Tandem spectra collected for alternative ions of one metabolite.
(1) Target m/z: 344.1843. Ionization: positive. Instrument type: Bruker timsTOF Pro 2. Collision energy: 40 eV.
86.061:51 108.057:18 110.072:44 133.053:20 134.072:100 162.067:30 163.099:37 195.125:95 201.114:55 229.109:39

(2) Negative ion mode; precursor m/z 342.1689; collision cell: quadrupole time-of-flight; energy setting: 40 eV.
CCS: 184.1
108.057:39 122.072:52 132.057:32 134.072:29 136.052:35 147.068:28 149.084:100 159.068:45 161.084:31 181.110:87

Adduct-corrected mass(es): 343.1770 from 344.1843 as [M+H]+, 343.1762 from 342.1689 as [M-H]-.
formula	C16H21N7O2
fragments	from the [M-H]- precursor, 181.110 C8H13N4O-; 159.068 C8H7N4-; 149.084 C7H9N4-; 122.072 C6H8N3-; 108.057 C5H6N3-
smiles	n1cc(-c2cc(CN3CC(OC)CC3c3nc(C)n[nH]3)on2)cn1C
